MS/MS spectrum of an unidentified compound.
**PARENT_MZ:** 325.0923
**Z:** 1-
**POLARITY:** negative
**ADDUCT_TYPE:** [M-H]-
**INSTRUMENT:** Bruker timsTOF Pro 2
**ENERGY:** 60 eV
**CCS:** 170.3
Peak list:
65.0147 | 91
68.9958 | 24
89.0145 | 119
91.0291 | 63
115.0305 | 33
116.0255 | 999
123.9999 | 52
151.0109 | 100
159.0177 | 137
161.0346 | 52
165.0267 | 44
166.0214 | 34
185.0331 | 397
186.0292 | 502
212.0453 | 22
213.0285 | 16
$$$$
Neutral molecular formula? C14H13F3N4O2. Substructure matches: imide, nitrile, pyridine, trifluoromethyl. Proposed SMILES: CC(C)N1C(=O)CC(Nc2nc(C(F)(F)F)ccc2C#N)C1=O.
